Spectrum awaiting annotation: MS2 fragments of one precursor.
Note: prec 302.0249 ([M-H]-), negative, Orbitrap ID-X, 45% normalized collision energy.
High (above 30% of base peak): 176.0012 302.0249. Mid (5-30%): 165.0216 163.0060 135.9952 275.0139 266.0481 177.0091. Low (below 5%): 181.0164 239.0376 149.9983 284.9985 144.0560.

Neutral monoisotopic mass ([M-H]-): 302.0249 + 1.0073 = 303.0322 Da
31 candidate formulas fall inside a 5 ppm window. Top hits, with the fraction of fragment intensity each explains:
C13H7ClFN5O -0.5 ppm, 97%
C15H11Cl2N3 -2.7 ppm, 100%
C12H14ClNO4S -3.4 ppm, 97%
C10H8ClF2N5O2 -4.2 ppm, 100%
Parsimony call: C15H11Cl2N3 (-2.7 ppm, RDBE 11) beats C10H8ClF2N5O2, which covers the fragments equally but needs more heteroatom kinds.
Here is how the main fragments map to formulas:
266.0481 C15H9ClN3-, loss of hydrogen chloride (ClH)
177.0091 C8H4ClN3-, loss of C7H6Cl
176.0012 C8H3ClN3-, loss of C7H7Cl
165.0216 C8H6ClN2-, loss of C7H4ClN
163.0060 C8H4ClN2-, loss of C7H6ClN
Which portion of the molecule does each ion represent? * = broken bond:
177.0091 *Nc1ncnc2ccc(Cl)cc12
176.0012 *Nc1ncnc2ccc(Cl)cc12
165.0216 *c1ncnc2ccc(Cl)cc12
163.0060 *c1ncnc2ccc(Cl)cc12
All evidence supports C15H11Cl2N3 with the connectivity c1c(Cl)ccc2ncnc(NCc3ccc(Cl)cc3)c12.
